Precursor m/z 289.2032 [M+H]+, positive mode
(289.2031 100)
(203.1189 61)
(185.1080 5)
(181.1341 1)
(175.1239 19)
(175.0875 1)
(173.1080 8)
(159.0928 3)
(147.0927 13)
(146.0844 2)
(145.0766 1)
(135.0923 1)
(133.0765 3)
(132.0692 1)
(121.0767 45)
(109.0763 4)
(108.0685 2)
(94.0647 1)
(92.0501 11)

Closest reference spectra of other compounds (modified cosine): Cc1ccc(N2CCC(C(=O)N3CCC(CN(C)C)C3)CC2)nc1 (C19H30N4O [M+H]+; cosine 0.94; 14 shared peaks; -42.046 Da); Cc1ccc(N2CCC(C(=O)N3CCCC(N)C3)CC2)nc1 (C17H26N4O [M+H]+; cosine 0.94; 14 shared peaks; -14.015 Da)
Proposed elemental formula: C16H24N4O
Which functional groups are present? amide; primary amine; pyridine; piperidine; pyrrolidine
Predicted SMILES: C1C(N)CCN1C(=O)C1CCN(c2ccc(C)cn2)CC1
Instrument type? Bruker timsTOF Pro 2
Energy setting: 20/40/60 eV combined
Collision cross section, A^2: 170.1
